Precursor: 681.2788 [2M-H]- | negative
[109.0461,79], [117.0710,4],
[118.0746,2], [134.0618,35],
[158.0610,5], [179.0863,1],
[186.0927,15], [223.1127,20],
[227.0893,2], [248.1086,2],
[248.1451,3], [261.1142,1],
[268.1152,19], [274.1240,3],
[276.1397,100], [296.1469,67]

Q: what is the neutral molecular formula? C20H20FNO3. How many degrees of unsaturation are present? 11. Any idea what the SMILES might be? O=C(O)Cc1cccc(C(=O)NC2(Cc3cccc(F)c3)CCC2)c1. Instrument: Bruker timsTOF Pro 2. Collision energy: 60 eV. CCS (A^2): 249.7.
